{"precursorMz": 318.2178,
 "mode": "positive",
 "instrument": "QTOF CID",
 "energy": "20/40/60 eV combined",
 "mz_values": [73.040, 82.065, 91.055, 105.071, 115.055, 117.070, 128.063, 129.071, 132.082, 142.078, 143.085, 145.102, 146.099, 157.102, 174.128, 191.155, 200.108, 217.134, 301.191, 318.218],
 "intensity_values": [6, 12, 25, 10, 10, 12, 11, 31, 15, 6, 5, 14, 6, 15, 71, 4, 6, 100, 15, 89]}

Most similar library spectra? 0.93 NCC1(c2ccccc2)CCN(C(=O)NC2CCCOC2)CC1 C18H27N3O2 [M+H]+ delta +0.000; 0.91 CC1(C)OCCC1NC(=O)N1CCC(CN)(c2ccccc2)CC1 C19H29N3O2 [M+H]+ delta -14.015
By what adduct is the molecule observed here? [M+H]+
Neutral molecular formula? C18H27N3O2
Give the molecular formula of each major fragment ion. 301.191 C18H25N2O2+; 217.134 C13H17N2O+; 174.128 C12H16N+; 129.071 C10H9+; 91.055 C7H7+
Does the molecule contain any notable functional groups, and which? primary amine; urea; benzene ring; piperidine
What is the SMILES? CC1COCC1NC(=O)N1CCC(CN)(c2ccccc2)CC1
